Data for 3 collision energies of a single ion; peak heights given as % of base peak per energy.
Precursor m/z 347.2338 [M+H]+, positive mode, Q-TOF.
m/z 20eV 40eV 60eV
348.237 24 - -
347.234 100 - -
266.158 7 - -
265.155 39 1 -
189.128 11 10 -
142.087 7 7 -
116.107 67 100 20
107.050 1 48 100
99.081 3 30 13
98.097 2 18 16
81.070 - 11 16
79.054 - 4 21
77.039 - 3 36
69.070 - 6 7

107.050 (C7H7O+) becomes the base peak at high energy, while 347.234 (C20H31N2O3+) holds that role at low energy.
formula	C20H30N2O3
smiles	C(=O)(NCc1cccc(OC2CCCCC2)c1)N1CCC(CCO)C1
